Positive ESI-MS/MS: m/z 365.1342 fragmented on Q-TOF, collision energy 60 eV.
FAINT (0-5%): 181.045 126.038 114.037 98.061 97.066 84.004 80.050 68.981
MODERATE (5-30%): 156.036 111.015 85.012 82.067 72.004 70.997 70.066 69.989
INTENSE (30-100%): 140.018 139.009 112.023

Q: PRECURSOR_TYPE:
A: [M+H]+
Q: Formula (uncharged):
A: C18H21FN2O3S
Q: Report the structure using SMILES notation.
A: COCC(NC(=O)c1sc(COc2ccc(F)cc2)nc1C)C1CC1
